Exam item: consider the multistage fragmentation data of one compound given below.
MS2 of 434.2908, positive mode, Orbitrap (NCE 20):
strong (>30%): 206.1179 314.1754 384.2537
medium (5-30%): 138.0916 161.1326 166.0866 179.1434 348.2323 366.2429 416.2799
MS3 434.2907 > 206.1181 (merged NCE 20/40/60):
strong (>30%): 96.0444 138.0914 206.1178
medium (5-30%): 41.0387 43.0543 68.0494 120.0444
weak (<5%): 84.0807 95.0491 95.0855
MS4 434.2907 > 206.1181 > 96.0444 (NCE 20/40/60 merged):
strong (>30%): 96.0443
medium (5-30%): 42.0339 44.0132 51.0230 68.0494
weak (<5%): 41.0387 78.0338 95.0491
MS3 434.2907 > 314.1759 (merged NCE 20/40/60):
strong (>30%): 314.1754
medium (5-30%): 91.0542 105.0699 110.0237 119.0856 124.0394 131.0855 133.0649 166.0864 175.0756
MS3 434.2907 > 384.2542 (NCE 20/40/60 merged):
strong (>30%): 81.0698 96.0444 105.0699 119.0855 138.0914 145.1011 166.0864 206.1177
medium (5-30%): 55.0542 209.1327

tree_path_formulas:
C25H40NO5+ -(C6H16O2)-> C19H24NO3+
C25H40NO5+ -(CH6O2)-> C24H34NO3+
Adduct: [M+H]+
Formula: C25H39NO5
Class: Cytochalasans / Aspochalasins
Np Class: Alkaloids / Pseudoalkaloids
Smiles: O=C1NC(CC(C)C)C2C(C)C(C)=CC3C=C(C)CCC(O)C(O)C(OC)CC(=O)C132
Name: Flavichalasine F
